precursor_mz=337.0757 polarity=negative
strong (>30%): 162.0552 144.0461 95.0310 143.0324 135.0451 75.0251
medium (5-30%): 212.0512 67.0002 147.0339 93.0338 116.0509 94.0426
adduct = [M-H]-
formula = C14H12F2N4O4
precursor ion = C14H11F2N4O4-
smiles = O=C(O)C1Cn2cnnc2CN1C(=O)c1cccc(OC(F)F)c1
instrument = Bruker timsTOF Pro 2
collision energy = 60 eV
ccs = 170.7
